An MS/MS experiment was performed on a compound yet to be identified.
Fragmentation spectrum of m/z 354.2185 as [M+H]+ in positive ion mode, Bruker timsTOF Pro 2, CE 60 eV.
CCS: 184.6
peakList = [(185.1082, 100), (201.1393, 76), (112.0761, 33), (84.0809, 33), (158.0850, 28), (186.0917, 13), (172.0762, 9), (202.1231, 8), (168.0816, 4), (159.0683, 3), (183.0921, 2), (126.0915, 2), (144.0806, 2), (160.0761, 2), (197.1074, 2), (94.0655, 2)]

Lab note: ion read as [M+H]+, so M = 354.2185 - 1.0073 = 353.2112 Da.
Got 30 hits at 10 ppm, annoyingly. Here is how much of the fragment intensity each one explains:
C21H27N3O2 +2.5 ppm, 100%
C11H28FN9OS -2.6 ppm, 94%
C11H25F2N9O2 +3.7 ppm, 97%
C14H24FN9O +6.9 ppm, 98%
Parsimony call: C21H27N3O2 (+2.5 ppm, RDBE 10) beats C14H24FN9O, which covers the fragments equally but needs more heteroatom kinds.
Key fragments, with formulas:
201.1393 C13H17N2+, loss of C8H11NO2
185.1082 C12H13N2+, loss of C9H15NO2
168.0816 C12H10N+, loss of C9H18N2O2
158.0850 C10H10N2+, loss of C11H18NO2
112.0761 C6H10NO+, loss of C15H18N2O
84.0809 C5H10N+, loss of C16H18N2O2; tetrahydropyridinium (piperidine type)
Suggested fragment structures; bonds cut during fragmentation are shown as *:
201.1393 *Nc1c(C(C)C)c(C)nc2ccccc12
158.0850 *Nc1c(*)c(C)nc2ccccc12
84.0809 *C1CCCN(*)C1
Formula C21H27N3O2 - structure CC(=O)N1CCCC(C(=O)Nc2c(C(C)C)c(C)nc3ccccc23)C1.
